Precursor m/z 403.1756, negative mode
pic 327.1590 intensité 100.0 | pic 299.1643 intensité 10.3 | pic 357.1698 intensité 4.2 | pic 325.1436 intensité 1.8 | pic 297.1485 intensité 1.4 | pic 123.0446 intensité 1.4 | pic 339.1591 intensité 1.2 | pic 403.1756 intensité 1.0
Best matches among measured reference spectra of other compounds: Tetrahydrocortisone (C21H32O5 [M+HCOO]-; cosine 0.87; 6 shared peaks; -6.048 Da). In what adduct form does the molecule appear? [M+HCOO]-. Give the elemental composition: C21H26O5. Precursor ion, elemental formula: C22H27O7-. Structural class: Steroids and steroid derivatives / Hydroxysteroids. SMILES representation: CC12C=CC(=O)C=C1CCC1C2C(=O)CC2(C)C1CCC2(O)C(=O)CO. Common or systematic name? prednisone. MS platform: Orbitrap ID-X. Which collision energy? NCE 15.
